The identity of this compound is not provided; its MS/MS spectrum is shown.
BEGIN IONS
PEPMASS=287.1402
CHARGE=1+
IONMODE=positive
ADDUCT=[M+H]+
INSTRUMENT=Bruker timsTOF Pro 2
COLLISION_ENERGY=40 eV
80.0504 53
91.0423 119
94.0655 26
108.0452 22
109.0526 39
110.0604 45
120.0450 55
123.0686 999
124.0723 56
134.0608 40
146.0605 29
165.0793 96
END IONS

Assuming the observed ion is [M+H]+, M is 287.1402 - 1.0073 = 286.1329 Da.
Against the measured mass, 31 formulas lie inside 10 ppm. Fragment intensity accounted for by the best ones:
C9H18N8OS +1.7 ppm, 96%
C16H18N2O3 +4.1 ppm, 96%
C10H19N6O2P +7.7 ppm, 96%
Fragment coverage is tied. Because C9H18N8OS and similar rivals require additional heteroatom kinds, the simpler C16H18N2O3 is chosen (+4.1 ppm; RDBE 9).
Given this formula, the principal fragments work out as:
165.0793 C9H11NO2+, loss of C7H8NO
134.0608 C8H8NO+, loss of C8H11NO2
123.0686 C7H9NO+, loss of C9H10NO2
120.0450 C7H6NO+, loss of C9H13NO2
110.0604 C6H8NO+, loss of C10H11NO2
91.0423 C6H5N+, loss of C10H14NO3
80.0504 C5H6N+, loss of C11H13NO3
Assign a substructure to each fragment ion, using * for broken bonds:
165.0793 *N1CC(CO)Oc2ccccc21
134.0608 *C1CN(*)c2ccccc2O1
123.0686 *Cc1ccnc(OC)c1
120.0450 *Cc1ccnc(OC)c1
Spectrum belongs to {4-[(2-methoxypyridin-4-yl)methyl]-3,4-dihydro-2H-1,4-benzoxazin-2-yl}methanol (C16H18N2O3); structure given as COc1cc(CN2CC(CO)Oc3ccccc32)ccn1.
